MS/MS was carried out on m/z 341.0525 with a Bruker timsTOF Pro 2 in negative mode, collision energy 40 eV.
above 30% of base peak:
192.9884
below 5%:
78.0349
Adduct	[M-H]-
Candidate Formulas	C12H14ClF3N2O4 (+1.0 ppm), C18H15ClN2OS (+1.2 ppm), C21H8F2N2O (-2.0 ppm), C7H17ClF2N4O5S (+6.3 ppm), C15H19ClN2OS2 (-8.6 ppm); 119 CHNOPSFCl formulas within 10 ppm
Formula	C18H15ClN2OS
Fragments	192.9884 C10H6ClS-
Smiles	CC(NC(=O)c1ccc(-c2ccc(Cl)cc2)s1)c1cccnc1
